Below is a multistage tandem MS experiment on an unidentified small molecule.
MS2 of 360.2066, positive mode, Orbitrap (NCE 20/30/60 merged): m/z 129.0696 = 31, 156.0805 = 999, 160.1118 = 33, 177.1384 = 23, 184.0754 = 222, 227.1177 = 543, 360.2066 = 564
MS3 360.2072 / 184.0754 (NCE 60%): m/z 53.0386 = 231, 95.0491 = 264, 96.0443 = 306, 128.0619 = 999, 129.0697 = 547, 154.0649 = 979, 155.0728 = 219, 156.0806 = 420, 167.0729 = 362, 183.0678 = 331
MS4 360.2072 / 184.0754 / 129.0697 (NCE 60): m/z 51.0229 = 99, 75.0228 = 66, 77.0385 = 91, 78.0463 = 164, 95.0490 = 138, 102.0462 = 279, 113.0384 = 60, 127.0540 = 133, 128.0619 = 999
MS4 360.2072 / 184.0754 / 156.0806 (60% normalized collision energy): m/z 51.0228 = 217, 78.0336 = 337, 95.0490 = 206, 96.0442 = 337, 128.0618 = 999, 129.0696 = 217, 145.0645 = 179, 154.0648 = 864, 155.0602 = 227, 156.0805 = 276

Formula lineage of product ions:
C23H26N3O+, minus C11H16N2 gives C12H10NO+, minus C2HNO gives C10H9+
C23H26N3O+, minus C11H16N2 gives C12H10NO+, minus CO gives C11H10N+
{"adduct": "[M+H]+", "formula": "C23H25N3O", "smiles": "O=C(Cc1cccn1-c1ccccc1)NCCN1CCc2ccccc2C1", "name": "2-(1-PHENYL-1H-PYRROL-2-YL)-N-[2-(1,2,3,4-TETRAHYDROISOQUINOLIN-2-YL)ETHYL]ACETAMIDE"}
